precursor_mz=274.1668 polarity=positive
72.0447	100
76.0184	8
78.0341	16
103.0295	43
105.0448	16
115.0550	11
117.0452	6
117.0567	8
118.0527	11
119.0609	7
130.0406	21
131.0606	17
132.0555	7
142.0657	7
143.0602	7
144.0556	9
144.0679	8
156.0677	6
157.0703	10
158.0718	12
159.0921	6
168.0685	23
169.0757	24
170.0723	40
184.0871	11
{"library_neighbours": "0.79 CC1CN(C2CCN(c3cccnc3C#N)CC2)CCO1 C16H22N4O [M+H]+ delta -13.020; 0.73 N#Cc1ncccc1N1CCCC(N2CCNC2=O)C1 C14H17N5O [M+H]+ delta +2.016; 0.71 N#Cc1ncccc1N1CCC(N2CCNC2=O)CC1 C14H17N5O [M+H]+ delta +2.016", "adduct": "[M+H]+", "formula": "C14H19N5O", "smiles": "CN(C)C(=O)NC1CCCN(c2cccnc2C#N)C1", "instrument": "Bruker timsTOF Pro 2", "collision_energy": "60 eV", "ccs": "161.5"}
